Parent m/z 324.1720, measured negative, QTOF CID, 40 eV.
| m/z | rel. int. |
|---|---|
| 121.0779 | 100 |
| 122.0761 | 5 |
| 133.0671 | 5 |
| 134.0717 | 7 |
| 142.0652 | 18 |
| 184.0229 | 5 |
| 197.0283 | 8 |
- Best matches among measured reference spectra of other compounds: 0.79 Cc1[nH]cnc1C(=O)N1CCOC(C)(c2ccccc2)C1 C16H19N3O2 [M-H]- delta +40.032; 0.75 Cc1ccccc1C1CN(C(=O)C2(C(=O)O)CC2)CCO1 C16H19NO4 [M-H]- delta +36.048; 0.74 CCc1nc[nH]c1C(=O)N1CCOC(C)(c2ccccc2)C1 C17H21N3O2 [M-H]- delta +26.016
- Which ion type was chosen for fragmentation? [M-H]-
- Candidate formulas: C19H23N3O2 (+0.8 ppm), C16H27ClF3N (+2.7 ppm), C16H24FN3O3 (-2.7 ppm), C9H24FN9OS (-4.9 ppm), C15H19N9 (+9.0 ppm); 28 CHNOPSFCl formulas within 10 ppm
- Chemical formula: C19H23N3O2
- The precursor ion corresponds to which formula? C19H22N3O2-
- Major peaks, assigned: 133.0671 C9H9O-, 121.0779 C7H9N2-
- Putative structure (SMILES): c1ccccc1C1(CNC(=O)Nc2ccc(C)nc2C)CC(O)C1
